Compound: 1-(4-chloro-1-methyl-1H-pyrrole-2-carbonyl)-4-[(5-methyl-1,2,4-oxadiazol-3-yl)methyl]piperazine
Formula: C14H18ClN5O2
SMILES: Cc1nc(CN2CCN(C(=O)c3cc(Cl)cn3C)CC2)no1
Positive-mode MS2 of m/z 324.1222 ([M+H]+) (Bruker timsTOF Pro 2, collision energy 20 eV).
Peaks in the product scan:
• 240.090 → 100 <C11H15ClN3O+>;
• 142.006 → 67 <C6H5ClNO+>;
• 324.121 → 22 <C14H19ClN5O2+>;
• 167.094 → 8;
• 128.027 → 5;
• 185.049 → 3 <C8H10ClN2O+>
